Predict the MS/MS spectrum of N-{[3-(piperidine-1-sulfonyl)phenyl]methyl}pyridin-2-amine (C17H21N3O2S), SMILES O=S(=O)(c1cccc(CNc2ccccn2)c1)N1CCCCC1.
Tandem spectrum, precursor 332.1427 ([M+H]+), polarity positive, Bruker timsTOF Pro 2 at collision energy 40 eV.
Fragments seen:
(84.0817; 7) C5H10N+
(91.0550; 100) C7H7+
(107.0498; 6)
(129.0711; 2)
(155.0170; 22) C7H7O2S+
(156.0816; 5)
(173.1207; 7)
(183.0926; 3) C12H11N2+
(184.0997; 5) C12H12N2+
(189.1159; 10)
(190.1236; 27)
(238.0906; 30) C12H16NO2S+
(332.1434; 3) C17H22N3O2S+
